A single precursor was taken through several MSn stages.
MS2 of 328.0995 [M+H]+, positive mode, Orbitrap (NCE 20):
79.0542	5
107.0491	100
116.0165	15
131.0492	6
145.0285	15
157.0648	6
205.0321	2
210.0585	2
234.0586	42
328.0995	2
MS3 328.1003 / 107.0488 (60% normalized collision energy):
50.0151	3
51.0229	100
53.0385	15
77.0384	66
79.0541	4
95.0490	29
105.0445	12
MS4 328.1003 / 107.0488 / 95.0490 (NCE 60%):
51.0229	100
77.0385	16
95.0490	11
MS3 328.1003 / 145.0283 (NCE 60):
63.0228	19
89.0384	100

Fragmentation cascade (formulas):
C18H18NO3S+, minus C11H11NO2S gives C7H7O+, minus C gives C6H7O+
C18H18NO3S+, minus C9H13NOS gives C9H5O2+
From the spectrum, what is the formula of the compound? C18H17NO3S
Report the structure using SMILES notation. C1CN(C(=O)c2cc3ccccc3o2)CCSC1c1ccco1
